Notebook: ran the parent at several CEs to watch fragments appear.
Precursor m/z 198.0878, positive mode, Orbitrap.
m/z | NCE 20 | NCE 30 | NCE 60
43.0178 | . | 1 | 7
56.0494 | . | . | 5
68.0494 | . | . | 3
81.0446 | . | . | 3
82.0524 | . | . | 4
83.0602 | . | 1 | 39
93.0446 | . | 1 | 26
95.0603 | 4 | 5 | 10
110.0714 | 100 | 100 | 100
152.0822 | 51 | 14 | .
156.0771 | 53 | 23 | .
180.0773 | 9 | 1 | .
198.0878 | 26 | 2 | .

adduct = [M+H]+
formula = C8H11N3O3
class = Carboxylic acids and derivatives / Amino acids, peptides, and analogues
smiles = CC(=O)NC(Cc1cnc[nH]1)C(=O)O
name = N-Acetyl-L-histidine
reported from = Caenorhabditis elegans
